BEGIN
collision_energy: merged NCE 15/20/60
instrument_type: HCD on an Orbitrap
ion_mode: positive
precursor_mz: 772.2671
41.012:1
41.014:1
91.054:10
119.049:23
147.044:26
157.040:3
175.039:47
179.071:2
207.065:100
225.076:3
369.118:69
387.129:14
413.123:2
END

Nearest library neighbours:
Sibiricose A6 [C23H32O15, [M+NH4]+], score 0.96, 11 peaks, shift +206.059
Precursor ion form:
[M+NH4]+
Assigned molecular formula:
C34H42O19
Neutral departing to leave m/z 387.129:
C17H23NO9
RDBE:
14
Chemical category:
Phenylpropanoids and polyketides > Cinnamic acids and derivatives > Hydroxycinnamic acids and derivatives
Give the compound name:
3',6-Disinapoylsucrose
What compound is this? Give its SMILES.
COc1cc(C=CC(=O)OCC2OC(OC3(CO)OC(CO)C(O)C3OC(=O)C=Cc3cc(OC)c(O)c(OC)c3)C(O)C(O)C2O)cc(OC)c1O
Name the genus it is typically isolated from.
Polygala
